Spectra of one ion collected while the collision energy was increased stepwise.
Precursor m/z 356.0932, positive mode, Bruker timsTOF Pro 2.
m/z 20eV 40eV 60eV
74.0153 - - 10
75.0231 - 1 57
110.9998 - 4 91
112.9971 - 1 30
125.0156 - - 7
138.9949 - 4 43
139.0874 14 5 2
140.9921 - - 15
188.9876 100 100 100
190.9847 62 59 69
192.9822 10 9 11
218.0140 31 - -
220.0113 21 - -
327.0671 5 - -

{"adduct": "[M+H]+", "fragments": "218.0140 C9H10Cl2NO+, 188.9876 C8H7Cl2O+, 139.0874 C7H11N2O+, 138.9949 C7H4ClO+, 110.9998 C6H4Cl+", "formula": "C16H19Cl2N3O2", "smiles": "COc1cc(Cl)c(CNCC2CCOC2c2cn[nH]c2)cc1Cl", "name": "[(2,5-dichloro-4-methoxyphenyl)methyl]({[(2S,3R)-2-(1H-pyrazol-4-yl)oxolan-3-yl]methyl})amine"}
